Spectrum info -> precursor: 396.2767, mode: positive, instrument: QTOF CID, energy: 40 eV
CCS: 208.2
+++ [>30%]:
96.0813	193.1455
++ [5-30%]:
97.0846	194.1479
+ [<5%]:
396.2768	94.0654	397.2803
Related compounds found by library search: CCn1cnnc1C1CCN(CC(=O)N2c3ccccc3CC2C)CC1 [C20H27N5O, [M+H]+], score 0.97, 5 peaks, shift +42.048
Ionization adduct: [M+H]+
Determine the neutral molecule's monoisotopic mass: 395.2685
Which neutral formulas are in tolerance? C23H33N5O (+2.3 ppm), C22H37NO5 (+5.7 ppm), C20H43ClNO2P (-6.5 ppm), C17H38FN5O2S (-9.1 ppm); 25 CHNOPSFCl formulas within 10 ppm
Empirical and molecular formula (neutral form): C23H33N5O
Identify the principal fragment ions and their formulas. 193.1455 C10H17N4+, 96.0813 C6H10N+
Which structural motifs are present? amide; tertiary amine; benzene ring; piperidine
Molecular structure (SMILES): CCn1cnnc1C1CCN(CC(=O)N2CCC(Cc3ccccc3)CC2)CC1
